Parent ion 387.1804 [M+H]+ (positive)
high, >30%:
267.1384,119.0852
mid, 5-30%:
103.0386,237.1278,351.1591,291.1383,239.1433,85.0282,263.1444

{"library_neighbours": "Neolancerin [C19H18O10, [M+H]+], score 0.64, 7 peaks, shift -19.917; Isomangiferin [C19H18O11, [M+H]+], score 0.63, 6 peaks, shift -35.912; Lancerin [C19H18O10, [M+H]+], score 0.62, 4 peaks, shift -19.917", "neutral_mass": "386.1729", "formula": "C22H26O6", "precursor_ion": "C22H27O6+", "fragments": "267.1384 C18H19O2+; 119.0852 C9H11+; 103.0386 C4H7O3+", "rdbe": "10", "class": "Isocoumarans", "smiles": "CCc1ccc(Cc2ccc3c(c2)C2(OC3)OC(CO)C(O)C(O)C2O)cc1", "name": "Tofogliflozin", "instrument": "Orbitrap ID-X", "collision_energy": "NCE 20"}
